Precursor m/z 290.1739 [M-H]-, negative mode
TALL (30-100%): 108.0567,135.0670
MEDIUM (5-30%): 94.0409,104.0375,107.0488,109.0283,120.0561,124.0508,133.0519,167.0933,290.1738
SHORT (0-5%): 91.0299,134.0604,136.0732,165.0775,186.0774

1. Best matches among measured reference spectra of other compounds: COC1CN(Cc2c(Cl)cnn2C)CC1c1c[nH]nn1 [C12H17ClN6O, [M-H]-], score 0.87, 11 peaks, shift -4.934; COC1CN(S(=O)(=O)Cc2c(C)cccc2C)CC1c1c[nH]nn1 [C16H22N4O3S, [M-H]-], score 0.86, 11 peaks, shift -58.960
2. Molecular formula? C13H21N7O
3. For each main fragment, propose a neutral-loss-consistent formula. 135.0670 C6H7N4-, 133.0519 C6H5N4-, 108.0567 C5H6N3-
4. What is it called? 1-ethyl-5-{[(3S,4S)-3-methoxy-4-(1H-1,2,3-triazol-4-yl)pyrrolidin-1-yl]methyl}-4-methyl-1H-1,2,3-triazole
5. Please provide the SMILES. CCn1nnc(C)c1CN1CC(OC)C(c2c[nH]nn2)C1
6. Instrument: Bruker timsTOF Pro 2
7. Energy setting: 40 eV
8. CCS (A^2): 170.0
